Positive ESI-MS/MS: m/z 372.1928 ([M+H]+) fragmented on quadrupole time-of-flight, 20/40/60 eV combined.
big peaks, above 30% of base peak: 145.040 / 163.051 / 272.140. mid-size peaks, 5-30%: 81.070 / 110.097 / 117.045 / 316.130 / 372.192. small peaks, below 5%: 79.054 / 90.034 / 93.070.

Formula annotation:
C20H25N3O4
Compound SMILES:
CC(C)(C)OC(=O)N1CC2CCC(OC(=O)c3cn4ccccc4n3)C2C1
